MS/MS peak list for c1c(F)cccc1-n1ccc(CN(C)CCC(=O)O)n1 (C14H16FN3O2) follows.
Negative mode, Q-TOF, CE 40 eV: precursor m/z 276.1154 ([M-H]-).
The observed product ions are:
# Big peaks
110.041, 161.052
# Mid-size peaks
134.041
# Small peaks
90.035
